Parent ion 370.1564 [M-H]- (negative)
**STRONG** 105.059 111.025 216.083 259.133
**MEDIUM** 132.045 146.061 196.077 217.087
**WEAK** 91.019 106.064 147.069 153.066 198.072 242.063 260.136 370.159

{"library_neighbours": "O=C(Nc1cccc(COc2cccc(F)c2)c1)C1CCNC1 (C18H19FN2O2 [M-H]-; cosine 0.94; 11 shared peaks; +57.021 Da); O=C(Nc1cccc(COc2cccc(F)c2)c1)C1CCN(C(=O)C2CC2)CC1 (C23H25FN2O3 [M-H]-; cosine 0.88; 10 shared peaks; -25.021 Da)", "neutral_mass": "371.1645", "formula": "C20H22FN3O3", "name": "N-{3-[(3-fluorophenoxy)methyl]phenyl}-2-(4-methyl-3-oxopiperazin-1-yl)acetamide", "smiles": "CN1CCN(CC(=O)Nc2cccc(COc3cccc(F)c3)c2)CC1=O", "instrument": "Bruker timsTOF Pro 2", "collision_energy": "40 eV", "ccs": "199.0"}
